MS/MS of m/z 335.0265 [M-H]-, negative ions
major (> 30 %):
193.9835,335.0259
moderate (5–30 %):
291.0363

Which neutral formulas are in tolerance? C15H13ClN2O3S (+0.7 ppm), C13H9FN4O4S (+2.7 ppm), C9H14ClN6O2PS (+3.8 ppm), C20H10ClFO2 (-4.6 ppm), C10H10F6N2O2S (-8.8 ppm); 118 CHNOPSFCl formulas within 10 ppm. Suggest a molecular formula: C15H13ClN2O3S. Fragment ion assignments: 291.0363 C14H12ClN2OS-; 193.9835 C9H5ClNS-. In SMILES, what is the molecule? O=C(O)C1CCN(C(=O)c2csc(-c3cccc(Cl)c3)n2)C1. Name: 1-[2-(3-chlorophenyl)-1,3-thiazole-4-carbonyl]pyrrolidine-3-carboxylic acid. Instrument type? Bruker timsTOF Pro 2. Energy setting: 20/40/60 eV combined. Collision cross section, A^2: 189.4.
